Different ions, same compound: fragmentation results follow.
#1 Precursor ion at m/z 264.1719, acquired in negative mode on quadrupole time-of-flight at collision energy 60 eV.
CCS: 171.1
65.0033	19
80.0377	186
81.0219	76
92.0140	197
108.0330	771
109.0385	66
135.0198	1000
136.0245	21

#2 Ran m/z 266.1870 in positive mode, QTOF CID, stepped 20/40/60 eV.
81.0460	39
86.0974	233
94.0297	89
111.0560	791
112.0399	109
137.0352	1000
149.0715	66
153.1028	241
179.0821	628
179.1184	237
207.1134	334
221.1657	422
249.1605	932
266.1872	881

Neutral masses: 265.1792 from 264.1719 as [M-H]-; 265.1797 from 266.1870 as [M+H]+.
{"formula": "C14H23N3O2", "fragments": "from the [M-H]- precursor, 135.0198 C6H3N2O2-, 108.0330 C5H4N2O-, 92.0140 C5H2NO-, 81.0219 C4H3NO-, 80.0377 C4H4N2-", "smiles": "CCCOc1cncc(NC(=O)C(C)(N)CCC)c1"}
